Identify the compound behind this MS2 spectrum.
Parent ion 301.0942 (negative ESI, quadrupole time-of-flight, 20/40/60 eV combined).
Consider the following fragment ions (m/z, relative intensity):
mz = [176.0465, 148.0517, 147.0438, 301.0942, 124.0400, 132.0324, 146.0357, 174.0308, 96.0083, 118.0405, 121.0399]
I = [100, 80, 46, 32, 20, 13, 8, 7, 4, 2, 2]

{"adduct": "[M-H]-", "neutral_mass": "302.1015", "precursor_ion": "C14H13N4O4-", "fragments": "176.0465 C8H6N3O2-; 174.0308 C8H4N3O2-; 148.0517 C7H6N3O-; 146.0357 C7H4N3O-; 124.0400 C6H6NO2-; 96.0083 C4H2NO2-", "formula": "C14H14N4O4", "groups": "amide; benzene ring; imidazole", "smiles": "NC(=O)C1CCC1C(=O)Nc1nc2cc3c(cc2[nH]1)OCO3"}
